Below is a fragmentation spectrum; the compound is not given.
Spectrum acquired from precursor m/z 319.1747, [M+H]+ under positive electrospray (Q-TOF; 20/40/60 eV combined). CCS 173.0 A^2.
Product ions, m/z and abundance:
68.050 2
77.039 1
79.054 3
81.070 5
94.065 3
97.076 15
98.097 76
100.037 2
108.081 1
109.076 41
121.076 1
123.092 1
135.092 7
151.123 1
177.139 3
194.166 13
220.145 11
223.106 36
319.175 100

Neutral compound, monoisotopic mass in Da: 318.1667
Fragment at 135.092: C8H11N2+
Proposed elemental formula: C14H21F3N4O
Rings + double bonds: 5
Annotation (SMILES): Cc1n[nH]c(C)c1C1CCCCCN1C(=O)NCC(F)(F)F
